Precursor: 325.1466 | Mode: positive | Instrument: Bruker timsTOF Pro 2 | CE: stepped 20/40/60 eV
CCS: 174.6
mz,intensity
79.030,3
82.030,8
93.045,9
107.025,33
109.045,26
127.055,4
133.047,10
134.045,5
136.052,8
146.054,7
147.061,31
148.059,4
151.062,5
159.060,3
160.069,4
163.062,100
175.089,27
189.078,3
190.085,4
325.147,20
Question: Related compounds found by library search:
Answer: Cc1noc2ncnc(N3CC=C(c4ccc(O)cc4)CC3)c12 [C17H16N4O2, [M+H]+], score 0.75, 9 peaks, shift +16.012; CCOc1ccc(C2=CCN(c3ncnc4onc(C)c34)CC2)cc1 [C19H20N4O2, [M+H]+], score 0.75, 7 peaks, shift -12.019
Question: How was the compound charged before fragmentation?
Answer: [M+H]+
Question: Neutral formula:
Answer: C18H17FN4O
Question: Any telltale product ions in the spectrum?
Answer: 109.045 = fluorobenzyl
Question: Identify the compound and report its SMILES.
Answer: Cc1noc2ncnc(N3CC4(CCC4)C3c3ccc(F)cc3)c12
